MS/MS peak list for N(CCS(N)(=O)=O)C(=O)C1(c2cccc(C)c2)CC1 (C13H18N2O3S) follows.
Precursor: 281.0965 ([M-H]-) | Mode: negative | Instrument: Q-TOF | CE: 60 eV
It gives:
strong: 79.9818, 78.9738, 63.9631, 61.9714
medium: 93.9971
Collision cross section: 167.9
